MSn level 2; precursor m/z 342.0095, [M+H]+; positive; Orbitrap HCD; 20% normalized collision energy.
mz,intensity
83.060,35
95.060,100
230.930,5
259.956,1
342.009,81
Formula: C12H12IN3O
Fragments: 230.930 C7H4IO+; 95.060 C5H7N2+; 83.060 C4H7N2+
Smiles: Cn1cc(CNC(=O)c2cccc(I)c2)cn1
